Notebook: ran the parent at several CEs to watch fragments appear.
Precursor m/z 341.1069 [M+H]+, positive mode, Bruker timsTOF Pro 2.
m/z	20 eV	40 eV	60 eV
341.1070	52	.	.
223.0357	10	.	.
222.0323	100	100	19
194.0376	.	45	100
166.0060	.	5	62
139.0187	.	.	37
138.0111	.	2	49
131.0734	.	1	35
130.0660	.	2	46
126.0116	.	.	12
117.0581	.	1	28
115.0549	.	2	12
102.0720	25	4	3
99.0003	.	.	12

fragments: 131.0734 C9H9N+; 130.0660 C6H9FNO+; 117.0581 C5H8FNO+; 115.0549 C6H8FO+; 102.0720 C5H9FN+
formula: C16H18ClFN2O3
smiles: O=C1CCCN1c1ccc(Cl)c(C(=O)N2CC(F)CC2CO)c1
